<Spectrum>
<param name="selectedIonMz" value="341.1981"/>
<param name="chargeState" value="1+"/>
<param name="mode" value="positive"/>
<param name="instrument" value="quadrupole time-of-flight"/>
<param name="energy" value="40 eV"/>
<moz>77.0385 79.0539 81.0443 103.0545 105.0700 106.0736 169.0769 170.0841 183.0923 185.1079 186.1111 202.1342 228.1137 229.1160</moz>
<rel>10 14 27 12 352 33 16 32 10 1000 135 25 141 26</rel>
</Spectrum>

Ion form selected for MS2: [M+H]+. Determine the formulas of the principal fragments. 228.1137 C13H14N3O+, 185.1079 C12H13N2+, 170.0841 C11H10N2+, 105.0700 C8H9+. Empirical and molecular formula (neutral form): C19H24N4O2. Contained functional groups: urea; benzene ring; imidazole. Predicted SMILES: C(=O)(NCc1nccn1CCc1ccccc1)NC1CC2CCC1O2.
